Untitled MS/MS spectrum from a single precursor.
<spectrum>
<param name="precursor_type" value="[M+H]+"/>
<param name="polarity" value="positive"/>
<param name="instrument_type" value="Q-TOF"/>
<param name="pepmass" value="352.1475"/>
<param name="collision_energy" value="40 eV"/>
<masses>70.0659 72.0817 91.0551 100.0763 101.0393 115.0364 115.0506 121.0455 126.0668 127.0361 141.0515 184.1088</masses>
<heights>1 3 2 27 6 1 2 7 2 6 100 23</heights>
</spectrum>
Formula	C17H19F2N3O3
Smiles	Cc1noc(C2CN(C(=O)CCc3cccc(F)c3F)CC(C)O2)n1
